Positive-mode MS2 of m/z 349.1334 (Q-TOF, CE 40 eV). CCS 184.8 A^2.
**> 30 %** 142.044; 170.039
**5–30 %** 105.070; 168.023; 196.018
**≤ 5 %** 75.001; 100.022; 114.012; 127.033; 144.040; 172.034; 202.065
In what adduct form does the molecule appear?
[M+H]+
Molecule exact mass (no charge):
348.1256
Best-matching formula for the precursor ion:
C16H21N4O3S+
Write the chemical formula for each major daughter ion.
170.039 C6H8N3OS+; 142.044 C5H8N3S+; 105.070 C8H9+
Ion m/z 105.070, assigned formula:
C8H9+
Neutral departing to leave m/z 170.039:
C10H13NO2
Molecular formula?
C16H20N4O3S
How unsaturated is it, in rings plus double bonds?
9
Detected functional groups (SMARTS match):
ester; methoxy; urea; benzene ring
Structure, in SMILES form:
COC(=O)CCCc1nnc(NC(=O)NC(C)c2ccccc2)s1
Give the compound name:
methyl 4-(5-{[(1-phenylethyl)carbamoyl]amino}-1,3,4-thiadiazol-2-yl)butanoate
